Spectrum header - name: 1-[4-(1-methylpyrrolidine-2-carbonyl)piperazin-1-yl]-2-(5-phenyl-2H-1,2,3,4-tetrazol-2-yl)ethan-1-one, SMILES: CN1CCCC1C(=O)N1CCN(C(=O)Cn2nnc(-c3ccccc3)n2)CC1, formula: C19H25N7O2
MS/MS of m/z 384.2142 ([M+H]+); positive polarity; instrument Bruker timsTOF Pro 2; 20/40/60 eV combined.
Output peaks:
strong (>30%): 84.0814 [C5H10N+] 253.1663 384.2145 [C19H26N7O2+]
medium (5-30%): 82.0658 [C5H8N+] 356.2088
weak (<5%): 222.1611 [C12H20N3O+] 273.1360
Collision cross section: 187.3
